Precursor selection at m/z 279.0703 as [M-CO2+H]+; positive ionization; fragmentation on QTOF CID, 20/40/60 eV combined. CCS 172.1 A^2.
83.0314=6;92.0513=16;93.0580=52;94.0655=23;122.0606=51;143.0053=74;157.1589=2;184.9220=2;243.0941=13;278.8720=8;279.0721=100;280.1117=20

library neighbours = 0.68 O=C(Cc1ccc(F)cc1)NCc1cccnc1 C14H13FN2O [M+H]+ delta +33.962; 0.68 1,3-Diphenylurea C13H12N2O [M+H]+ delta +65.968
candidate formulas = C10H15ClF4N2OS (-0.4 ppm), C15H12ClFN2O3 (+2.5 ppm), C21H7FN2O (-4.3 ppm), C8H14F4N4OS2 (-5.2 ppm); 99 CHNOPSFCl formulas within 10 ppm
formula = C15H12ClFN2O3
precursor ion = C14H13ClFN2O+
fragments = 243.0941 C14H12FN2O+; 143.0053 C7H5ClF+; 122.0606 C7H8NO+; 94.0655 C6H8N+
smiles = Cc1ccc(C(=O)NC(C(=O)O)c2ccc(Cl)c(F)c2)cn1
name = 2-(4-chloro-3-fluorophenyl)-2-[(6-methylpyridin-3-yl)formamido]acetic acid
